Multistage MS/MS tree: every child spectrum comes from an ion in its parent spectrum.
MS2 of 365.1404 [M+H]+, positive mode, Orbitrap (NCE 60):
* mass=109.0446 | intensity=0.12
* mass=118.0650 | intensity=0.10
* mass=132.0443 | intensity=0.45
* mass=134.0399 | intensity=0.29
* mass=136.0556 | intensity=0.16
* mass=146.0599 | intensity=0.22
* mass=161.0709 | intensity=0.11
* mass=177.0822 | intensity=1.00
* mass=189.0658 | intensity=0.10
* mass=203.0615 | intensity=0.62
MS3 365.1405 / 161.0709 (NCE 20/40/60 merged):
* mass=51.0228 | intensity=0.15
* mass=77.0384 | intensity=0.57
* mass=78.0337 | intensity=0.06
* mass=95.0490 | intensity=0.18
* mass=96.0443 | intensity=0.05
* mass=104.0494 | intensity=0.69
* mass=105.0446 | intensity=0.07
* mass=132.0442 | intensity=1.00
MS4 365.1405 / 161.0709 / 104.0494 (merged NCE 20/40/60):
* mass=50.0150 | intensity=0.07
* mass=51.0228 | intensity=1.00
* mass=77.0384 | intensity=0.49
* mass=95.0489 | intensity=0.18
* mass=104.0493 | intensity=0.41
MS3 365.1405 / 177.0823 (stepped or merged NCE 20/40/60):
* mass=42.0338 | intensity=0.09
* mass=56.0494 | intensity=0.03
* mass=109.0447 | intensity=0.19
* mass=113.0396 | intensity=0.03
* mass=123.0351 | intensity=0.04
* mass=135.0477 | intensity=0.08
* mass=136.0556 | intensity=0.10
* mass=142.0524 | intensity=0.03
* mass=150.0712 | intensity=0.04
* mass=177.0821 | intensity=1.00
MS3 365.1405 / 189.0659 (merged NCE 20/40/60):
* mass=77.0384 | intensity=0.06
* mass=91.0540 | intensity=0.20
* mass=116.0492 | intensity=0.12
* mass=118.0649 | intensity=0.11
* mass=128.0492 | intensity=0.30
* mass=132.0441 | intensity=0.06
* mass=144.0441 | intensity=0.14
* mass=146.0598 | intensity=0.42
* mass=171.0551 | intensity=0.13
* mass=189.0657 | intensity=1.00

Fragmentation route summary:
C20H18FN4O2+, minus C11H9FN2O gives C9H9N2O+, minus C2H3NO gives C7H6N+
C20H18FN4O2+, minus C10H8N2O2 gives C10H10FN2+
C20H18FN4O2+, minus C10H9FN2 gives C10H9N2O2+
MolecularFormula: C20H17FN4O2. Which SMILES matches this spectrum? Cn1nc(-c2ccc(F)cc2)cc1C(=O)Nc1ccc2c(c1)C(=O)NCC2.
